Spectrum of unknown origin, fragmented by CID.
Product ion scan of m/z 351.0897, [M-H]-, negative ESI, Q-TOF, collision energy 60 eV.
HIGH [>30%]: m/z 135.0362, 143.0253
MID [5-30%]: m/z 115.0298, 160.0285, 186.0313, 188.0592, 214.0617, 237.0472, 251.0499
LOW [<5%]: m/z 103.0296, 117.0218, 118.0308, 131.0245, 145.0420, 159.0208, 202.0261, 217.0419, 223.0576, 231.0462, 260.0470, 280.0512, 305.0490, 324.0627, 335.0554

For [M-H]- the neutral molecule weighs 351.0897 + 1.0073 = 352.0970.
Tolerance 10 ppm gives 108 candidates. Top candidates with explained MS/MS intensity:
C18H13FN4O3 -0.5 ppm, 99%
C13H14ClFN8O +1.9 ppm, 100%
C12H14FN8O2P +2.4 ppm, 100%
Result: C18H13FN4O3 (-0.5 ppm, RDBE 14). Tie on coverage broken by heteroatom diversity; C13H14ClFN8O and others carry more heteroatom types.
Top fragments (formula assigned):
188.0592 C10H8N2O2-, loss of C8H4FN2O
143.0253 C8H3N2O-, loss of C10H9FN2O2
135.0362 C7H4FN2-, loss of C11H8N2O3
115.0298 C7H3N2-, loss of C11H9FN2O3
Give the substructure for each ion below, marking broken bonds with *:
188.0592 *c1ccc2c(=O)n(CC)c(=O)[nH]c2c1
143.0253 *c1nc(-c2ccccc2*)no1
Solution: 3-ethyl-7-[3-(2-fluorophenyl)-1,2,4-oxadiazol-5-yl]-1,2,3,4-tetrahydroquinazoline-2,4-dione (C18H13FN4O3), SMILES CCn1c(=O)[nH]c2cc(-c3nc(-c4ccccc4F)no3)ccc2c1=O.
